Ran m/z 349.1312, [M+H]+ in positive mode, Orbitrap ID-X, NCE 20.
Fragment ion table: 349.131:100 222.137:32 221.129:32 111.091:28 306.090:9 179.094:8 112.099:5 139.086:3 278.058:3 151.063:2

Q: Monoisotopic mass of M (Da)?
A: 348.1241
Q: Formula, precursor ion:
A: C18H22ClN2O3+
Q: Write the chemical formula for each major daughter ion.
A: 306.090 C16H17ClNO3+; 278.058 C14H13ClNO3+; 222.137 C12H18N2O2+; 221.129 C12H17N2O2+; 139.086 C7H11N2O+; 112.099 C6H12N2+; 111.091 C6H11N2+
Q: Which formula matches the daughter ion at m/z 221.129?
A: C12H17N2O2+
Q: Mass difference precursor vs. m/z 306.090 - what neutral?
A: C2H5N
Q: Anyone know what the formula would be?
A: C18H21ClN2O3
Q: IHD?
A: 9
Q: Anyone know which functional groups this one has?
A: amide; tertiary amine; benzene ring; piperazine; furan; aryl chloride
Q: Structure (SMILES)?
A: CCN1CCN(C(=O)c2ccc(COc3cccc(Cl)c3)o2)CC1
Q: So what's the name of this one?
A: 1-{5-[(3-chlorophenoxy)methyl]-2-furoyl}-4-ethylpiperazine
